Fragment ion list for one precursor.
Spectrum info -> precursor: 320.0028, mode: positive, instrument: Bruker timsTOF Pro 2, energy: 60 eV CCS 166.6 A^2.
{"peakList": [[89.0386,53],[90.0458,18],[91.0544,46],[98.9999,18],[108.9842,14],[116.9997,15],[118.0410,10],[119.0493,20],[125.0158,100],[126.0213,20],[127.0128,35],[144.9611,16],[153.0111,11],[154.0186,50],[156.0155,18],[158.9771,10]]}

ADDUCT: [M+H]+
FORMULA: C11H11Cl2N3O2S
SMILES: CS(=O)c1nncn1CCOc1cc(Cl)cc(Cl)c1
NAME: 4-[2-(3,5-dichlorophenoxy)ethyl]-3-methanesulfinyl-4H-1,2,4-triazole
